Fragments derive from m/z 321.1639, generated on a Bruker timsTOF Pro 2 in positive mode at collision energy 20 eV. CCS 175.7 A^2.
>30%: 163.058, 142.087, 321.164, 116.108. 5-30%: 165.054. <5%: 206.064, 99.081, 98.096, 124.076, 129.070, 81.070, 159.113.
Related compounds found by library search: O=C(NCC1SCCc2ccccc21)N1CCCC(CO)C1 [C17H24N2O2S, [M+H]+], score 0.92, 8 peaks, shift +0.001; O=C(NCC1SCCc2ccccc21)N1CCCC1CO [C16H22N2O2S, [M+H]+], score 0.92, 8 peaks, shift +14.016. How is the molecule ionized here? [M+H]+. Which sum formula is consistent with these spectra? C17H24N2O2S. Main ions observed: 163.058 C10H11S+, 142.087 C7H12NO2+, 116.108 C6H14NO+. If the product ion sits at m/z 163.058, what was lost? C7H14N2O2. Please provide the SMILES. O=C(NCC1SCCc2ccccc21)N1CCC(CO)CC1.
